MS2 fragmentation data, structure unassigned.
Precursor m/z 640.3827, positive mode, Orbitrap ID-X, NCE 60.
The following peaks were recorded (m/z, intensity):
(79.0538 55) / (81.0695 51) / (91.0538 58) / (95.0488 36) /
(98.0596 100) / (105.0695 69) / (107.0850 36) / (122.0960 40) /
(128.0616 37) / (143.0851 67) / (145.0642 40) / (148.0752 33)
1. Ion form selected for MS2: [M+H]+
2. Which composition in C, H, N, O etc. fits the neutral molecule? C37H53NO8
3. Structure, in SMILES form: CON=C1CC2(CC3CC(CC=C(C)CC(C)C=CC=C4COC5C(O)C(C)=CC(C(=O)O3)C45O)O2)OC(C(C)=CC(C)C)C1C
4. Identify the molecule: Moxidectin
